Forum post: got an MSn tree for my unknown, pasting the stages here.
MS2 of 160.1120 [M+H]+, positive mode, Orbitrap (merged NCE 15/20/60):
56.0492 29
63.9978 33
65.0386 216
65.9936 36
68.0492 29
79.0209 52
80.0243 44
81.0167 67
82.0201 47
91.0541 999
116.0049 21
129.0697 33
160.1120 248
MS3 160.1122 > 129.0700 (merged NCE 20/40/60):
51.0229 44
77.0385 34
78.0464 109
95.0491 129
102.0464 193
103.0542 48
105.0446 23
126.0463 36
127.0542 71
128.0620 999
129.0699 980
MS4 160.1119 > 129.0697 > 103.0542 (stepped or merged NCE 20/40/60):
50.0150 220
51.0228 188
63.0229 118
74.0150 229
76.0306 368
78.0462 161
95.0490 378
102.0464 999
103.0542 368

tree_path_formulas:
C11H14N+ -(CH5N)-> C10H9+ -(C2H2)-> C8H7+
Formula	C11H13N
Smiles	C#CCN(C)Cc1ccccc1
Name	pargyline
